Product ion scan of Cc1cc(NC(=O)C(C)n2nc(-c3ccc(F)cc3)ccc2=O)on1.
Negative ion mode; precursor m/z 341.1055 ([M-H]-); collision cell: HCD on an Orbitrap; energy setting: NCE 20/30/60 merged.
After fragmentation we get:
strong (>30%): 175.043 217.077 341.104
medium (5-30%): 41.998 176.051
weak (<5%): 95.030 174.072
